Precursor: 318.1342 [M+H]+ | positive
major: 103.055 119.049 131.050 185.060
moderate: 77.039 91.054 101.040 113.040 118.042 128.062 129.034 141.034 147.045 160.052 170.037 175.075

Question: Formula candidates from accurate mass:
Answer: C10H16F5N5O (-1.8 ppm), C17H19NO5 (+1.9 ppm), C18H15N5O (-2.3 ppm), C12H19F4NO4 (+6.0 ppm), C10H16FN7O4 (+6.8 ppm); 43 CHNOPSFCl formulas within 10 ppm
Question: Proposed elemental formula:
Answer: C17H19NO5
Question: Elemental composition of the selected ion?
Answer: C17H20NO5+
Question: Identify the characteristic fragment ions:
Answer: 91.054 = benzyl/tropylium; 77.039 = phenyl
Question: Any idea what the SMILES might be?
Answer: O=C(O)C1CCCN1C(=O)C1CC1c1ccc2c(c1)OCCO2
Question: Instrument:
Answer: Bruker timsTOF Pro 2
Question: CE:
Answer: 60 eV
Question: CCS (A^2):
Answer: 177.7
